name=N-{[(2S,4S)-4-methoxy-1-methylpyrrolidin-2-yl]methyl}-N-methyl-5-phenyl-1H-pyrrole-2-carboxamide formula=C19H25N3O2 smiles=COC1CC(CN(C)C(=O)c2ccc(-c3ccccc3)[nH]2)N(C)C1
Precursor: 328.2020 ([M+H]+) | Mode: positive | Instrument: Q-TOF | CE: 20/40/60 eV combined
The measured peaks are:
# High, over 30%
115.0551 128.1079 [C7H14NO+] 159.1498 [C8H19N2O+] 170.0609 [C11H8NO+] 328.2023 [C19H26N3O2+]
# Mid, 5 to 30%
94.0660 [C6H8N+] 96.0817 [C6H10N+]
# Low, up to 5%
81.0580 [C5H7N+] 142.0657 [C10H8N+] 185.1292 [C9H17N2O2+]
Collision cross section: 181.6
